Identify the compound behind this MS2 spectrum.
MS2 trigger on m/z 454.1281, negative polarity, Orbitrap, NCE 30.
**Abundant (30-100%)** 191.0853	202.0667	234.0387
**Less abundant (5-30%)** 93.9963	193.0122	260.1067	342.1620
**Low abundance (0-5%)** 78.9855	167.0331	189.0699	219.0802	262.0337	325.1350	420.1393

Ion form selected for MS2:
[M-H]-
Annotate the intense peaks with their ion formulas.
342.1620 C19H21FN3O2-; 260.1067 C10H18N3O3S-; 219.0802 C8H15N2O3S-; 191.0853 C7H15N2O2S-; 93.9963 CH4NO2S-
Suggest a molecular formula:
C20H26FN3O4S2
Please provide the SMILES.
CS(=O)(=O)NCC1CCCCN1C(=O)C1CSC2(c3ccc(F)cc3)CCC(=O)N12
